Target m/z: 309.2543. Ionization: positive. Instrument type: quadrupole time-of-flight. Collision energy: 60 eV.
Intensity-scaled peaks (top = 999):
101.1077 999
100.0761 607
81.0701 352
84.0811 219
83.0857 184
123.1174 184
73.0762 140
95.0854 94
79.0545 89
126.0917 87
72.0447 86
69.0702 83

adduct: [M+H]+
formula: C18H32N2O2
smiles: CC(=O)N1CCCN(C(=O)CC2CC(C)CC(C)(C)C2)CC1
